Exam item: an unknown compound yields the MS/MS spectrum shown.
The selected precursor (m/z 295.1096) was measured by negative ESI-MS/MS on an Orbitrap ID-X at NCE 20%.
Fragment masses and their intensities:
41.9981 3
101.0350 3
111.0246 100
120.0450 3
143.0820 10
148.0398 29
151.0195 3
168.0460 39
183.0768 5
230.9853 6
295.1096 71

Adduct [M-H]- -> M = 295.1096 + 1.0073 = 296.1169 Da
Formula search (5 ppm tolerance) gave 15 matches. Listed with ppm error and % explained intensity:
C14H17FN2O4 -1.2 ppm, 97%
C9H18ClFN6O2 +1.7 ppm, 60%
C8H18FN6O3P +2.3 ppm, 81%
In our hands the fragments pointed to C14H17FN2O4: -1.2 ppm, RDBE 7.
Which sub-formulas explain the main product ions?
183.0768 C8H11N2O3-, loss of C6H5FO
148.0398 C8H6NO2-, loss of C6H10FNO2
143.0820 C6H11N2O2-, loss of C8H5FO2
111.0246 C6H4FO-, loss of C8H12N2O3
Conclusion: 1-[2-(2-fluorophenoxy)acetyl]-4-hydroxypiperidine-4-carboxamide, C14H17FN2O4, C1CC(O)(C(N)=O)CCN1C(=O)COc1ccccc1F.
